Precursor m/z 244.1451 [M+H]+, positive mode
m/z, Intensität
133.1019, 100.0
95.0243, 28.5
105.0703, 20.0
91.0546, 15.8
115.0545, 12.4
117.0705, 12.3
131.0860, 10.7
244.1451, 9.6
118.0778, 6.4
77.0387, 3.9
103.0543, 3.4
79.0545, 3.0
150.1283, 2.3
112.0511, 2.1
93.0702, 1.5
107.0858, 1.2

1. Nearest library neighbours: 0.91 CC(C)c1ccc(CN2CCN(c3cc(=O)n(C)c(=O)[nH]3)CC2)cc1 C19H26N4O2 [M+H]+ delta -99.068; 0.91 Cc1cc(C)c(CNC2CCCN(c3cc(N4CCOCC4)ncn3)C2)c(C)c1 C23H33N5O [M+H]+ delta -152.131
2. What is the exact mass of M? 243.1372
3. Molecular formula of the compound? C14H17N3O
4. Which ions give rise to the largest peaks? 133.1019 C10H13+; 131.0860 C10H11+; 118.0778 C9H10+; 117.0705 C9H9+; 115.0545 C9H7+; 105.0703 C8H9+; 95.0243 C4H3N2O+; 91.0546 C7H7+
5. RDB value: 8
6. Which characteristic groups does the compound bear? amide; benzene ring; pyrazole
7. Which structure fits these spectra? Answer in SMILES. Cc1cc(C)cc(CCNC(=O)c2cc[nH]n2)c1
8. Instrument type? Bruker timsTOF Pro 2
9. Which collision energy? stepped 20/40/60 eV
10. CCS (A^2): 157.1
